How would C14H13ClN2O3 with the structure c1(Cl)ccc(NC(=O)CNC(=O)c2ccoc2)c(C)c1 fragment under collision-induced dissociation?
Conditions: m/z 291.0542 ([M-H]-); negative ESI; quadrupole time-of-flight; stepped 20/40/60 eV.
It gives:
peakList = [
    (94.029,9),
    (106.029,8),
    (122.025,8),
    (124.040,2),
    (140.027,91),
    (150.020,81),
    (223.029,23),
    (273.044,2),
    (291.055,100)
]
